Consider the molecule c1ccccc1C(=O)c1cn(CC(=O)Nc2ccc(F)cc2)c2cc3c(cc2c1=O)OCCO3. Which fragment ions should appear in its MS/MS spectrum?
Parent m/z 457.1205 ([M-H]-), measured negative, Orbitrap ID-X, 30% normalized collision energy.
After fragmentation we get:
strong [above 30% of base peak]:
306.075 320.090
medium [5-30%]:
110.040 264.065 292.059 346.069
weak [below 5%]:
290.080 457.118
